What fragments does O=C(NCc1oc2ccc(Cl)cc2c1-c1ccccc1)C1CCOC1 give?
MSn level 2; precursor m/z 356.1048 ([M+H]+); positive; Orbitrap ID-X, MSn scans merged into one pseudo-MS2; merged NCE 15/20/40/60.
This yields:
High, > 30 % at m/z 178.0776 [C14H10+]; 241.0415 [C15H10ClO+].
Mid, 5–30 % at m/z 82.0650 [C5H8N+]; 128.0703 [C6H10NO2+]; 176.0621 [C14H8+]; 177.0699 [C14H9+]; 205.0647 [C15H9O+]; 206.0725 [C12H13ClN+]; 213.0465 [C14H10Cl+].
Low, ≤ 5 % at m/z 58.0287 [C2H4NO+]; 71.0490 [C4H7O+]; 152.0620.
